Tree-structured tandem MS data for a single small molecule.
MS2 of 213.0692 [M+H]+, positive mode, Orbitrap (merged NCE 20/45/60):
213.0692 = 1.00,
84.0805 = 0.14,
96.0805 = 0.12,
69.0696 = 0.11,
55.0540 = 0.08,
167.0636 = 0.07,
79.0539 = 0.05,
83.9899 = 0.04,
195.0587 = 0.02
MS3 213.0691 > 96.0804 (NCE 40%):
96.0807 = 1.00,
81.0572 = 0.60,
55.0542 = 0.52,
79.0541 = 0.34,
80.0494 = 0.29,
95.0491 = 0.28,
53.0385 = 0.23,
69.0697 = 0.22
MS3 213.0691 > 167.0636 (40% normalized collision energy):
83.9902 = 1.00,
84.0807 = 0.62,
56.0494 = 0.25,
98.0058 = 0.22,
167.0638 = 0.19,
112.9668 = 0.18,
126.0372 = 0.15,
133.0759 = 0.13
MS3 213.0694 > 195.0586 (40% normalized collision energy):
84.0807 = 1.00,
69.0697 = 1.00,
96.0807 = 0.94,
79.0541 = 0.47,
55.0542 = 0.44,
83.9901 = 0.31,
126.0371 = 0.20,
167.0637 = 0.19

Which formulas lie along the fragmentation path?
C9H13N2O2S+ -(CH2O2)-> C8H11N2S+
C9H13N2O2S+ -(H2O)-> C9H11N2OS+
Elemental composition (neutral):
C9H12N2O2S
Propose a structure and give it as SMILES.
O=C(O)c1csc(N2CCCCC2)n1
